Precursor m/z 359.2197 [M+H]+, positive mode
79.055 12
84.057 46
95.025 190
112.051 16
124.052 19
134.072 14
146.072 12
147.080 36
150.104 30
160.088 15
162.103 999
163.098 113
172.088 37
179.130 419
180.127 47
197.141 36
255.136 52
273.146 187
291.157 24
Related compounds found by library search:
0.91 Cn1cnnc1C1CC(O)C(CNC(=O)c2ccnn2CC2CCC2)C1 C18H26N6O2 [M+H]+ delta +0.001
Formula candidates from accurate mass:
C17H30F4O3 (-1.9 ppm), C18H26N6O2 (+2.0 ppm), C20H32F2OS (-4.9 ppm), C15H32F2N2O3S (+6.3 ppm), C13H24F2N10 (-8.2 ppm); 41 CHNOPSFCl formulas within 10 ppm
Which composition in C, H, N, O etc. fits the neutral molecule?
C18H26N6O2
Top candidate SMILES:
c1cnn(C2CCCC2)c1C(=O)NCC1CC(c2nncn2C)CC1O
Instrument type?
Bruker timsTOF Pro 2
Collision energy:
40 eV
CCS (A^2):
190.0
